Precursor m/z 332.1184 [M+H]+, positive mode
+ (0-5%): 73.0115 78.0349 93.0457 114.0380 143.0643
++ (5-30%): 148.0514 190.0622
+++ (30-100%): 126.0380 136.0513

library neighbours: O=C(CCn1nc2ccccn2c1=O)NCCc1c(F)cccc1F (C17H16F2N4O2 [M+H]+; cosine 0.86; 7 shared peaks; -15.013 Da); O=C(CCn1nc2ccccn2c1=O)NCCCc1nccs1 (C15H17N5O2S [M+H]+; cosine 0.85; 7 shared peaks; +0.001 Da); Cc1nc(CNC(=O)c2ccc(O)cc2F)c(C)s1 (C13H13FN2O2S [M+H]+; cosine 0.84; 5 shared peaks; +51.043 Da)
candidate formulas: C9H23Cl2N7S (-0.4 ppm), C10H12F3N9O (-1.7 ppm), C13H24Cl2FNO3 (-1.8 ppm), C15H17N5O2S (+2.5 ppm), C13H27Cl2NO2S (-8.6 ppm); 61 CHNOPSFCl formulas within 10 ppm
formula: C15H17N5O2S
fragments: 190.0622 C9H8N3O2+; 148.0514 C7H6N3O+; 136.0513 C6H6N3O+; 126.0380 C6H8NS+
smiles: Cc1csc(CCNC(=O)CCn2nc3ccccn3c2=O)n1
name: N-[2-(4-methyl-1,3-thiazol-2-yl)ethyl]-3-{3-oxo-2H,3H-[1,2,4]triazolo[4,3-a]pyridin-2-yl}propanamide
instrument: Bruker timsTOF Pro 2
collision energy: 40 eV
ccs: 169.4
